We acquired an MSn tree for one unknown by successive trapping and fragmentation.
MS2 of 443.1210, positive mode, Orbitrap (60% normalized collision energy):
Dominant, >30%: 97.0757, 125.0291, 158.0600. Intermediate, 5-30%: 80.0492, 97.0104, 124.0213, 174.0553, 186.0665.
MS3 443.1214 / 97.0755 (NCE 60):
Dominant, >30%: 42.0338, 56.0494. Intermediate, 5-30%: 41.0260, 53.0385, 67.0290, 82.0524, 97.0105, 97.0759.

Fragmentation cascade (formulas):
C21H23N4O3S2+, minus C16H14N2O3S2 gives C5H9N2+
1. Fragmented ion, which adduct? [M+H]+
2. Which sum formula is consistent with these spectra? C21H22N4O3S2
3. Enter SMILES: Cc1cc(C)n(C(CNS(=O)(=O)c2ccc(-c3coc(C)n3)cc2)c2cccs2)n1
